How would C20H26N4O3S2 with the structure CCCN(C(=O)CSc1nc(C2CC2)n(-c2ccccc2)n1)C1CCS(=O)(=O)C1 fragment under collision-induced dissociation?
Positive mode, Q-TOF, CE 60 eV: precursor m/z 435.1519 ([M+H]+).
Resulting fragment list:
BIG PEAKS: m/z 91.054,119.061,134.019,136.022,148.022,163.033,202.044 [C10H8N3S+],230.075 [C12H12N3S+]
MID-SIZE PEAKS: m/z 131.062,135.026,144.081
